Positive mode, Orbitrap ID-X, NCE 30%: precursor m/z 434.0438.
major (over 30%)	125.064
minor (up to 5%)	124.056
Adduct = [M+H]+
Formula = C19H13F2N3O3S2
Smiles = c1cc(F)cc(-c2noc(-c3sccc3S(=O)(=O)N(C)c3ccc(F)cc3)n2)c1
Name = N-(4-fluorophenyl)-2-[3-(3-fluorophenyl)-1,2,4-oxadiazol-5-yl]-N-methylthiophene-3-sulfonamide
